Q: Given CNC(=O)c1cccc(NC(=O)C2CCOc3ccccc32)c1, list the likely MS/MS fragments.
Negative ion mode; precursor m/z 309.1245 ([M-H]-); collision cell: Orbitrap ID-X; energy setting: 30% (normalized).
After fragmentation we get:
MZ	Height	ion
92.0506	10	C6H6N-
118.0301	3	C7H4NO-
133.0662	11	C9H9O-
149.0723	100	C8H9N2O-
159.0455	17	C10H7O2-
175.0517	40	C9H7N2O2-
309.1270	3
